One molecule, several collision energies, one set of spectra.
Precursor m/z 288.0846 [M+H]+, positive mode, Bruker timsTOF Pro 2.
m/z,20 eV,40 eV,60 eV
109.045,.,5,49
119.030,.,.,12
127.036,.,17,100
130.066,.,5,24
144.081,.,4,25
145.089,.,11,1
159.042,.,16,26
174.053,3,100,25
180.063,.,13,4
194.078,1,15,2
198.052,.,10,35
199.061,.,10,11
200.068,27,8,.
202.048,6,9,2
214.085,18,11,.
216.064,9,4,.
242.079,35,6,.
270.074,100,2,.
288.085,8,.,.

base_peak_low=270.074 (C13H11F3NO2+); base_peak_high=127.036 (C7H5F2+)
Question: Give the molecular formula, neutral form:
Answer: C13H12F3NO3
Question: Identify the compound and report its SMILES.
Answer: Cc1ccc(NC(=O)C2CC2C(=O)O)cc1C(F)(F)F
Question: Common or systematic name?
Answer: 2-{[4-methyl-3-(trifluoromethyl)phenyl]carbamoyl}cyclopropane-1-carboxylic acid
